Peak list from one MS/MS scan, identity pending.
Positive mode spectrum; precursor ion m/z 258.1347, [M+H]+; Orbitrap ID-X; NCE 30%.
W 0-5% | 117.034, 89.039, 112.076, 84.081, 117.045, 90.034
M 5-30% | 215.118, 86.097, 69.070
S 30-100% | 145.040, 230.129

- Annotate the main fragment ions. 86.097 C5H12N+, 69.070 C5H9+
- Anyone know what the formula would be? C13H15N5O
- Translate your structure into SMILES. CC1CCCN1C(=O)c1ccc(-c2nn[nH]n2)cc1
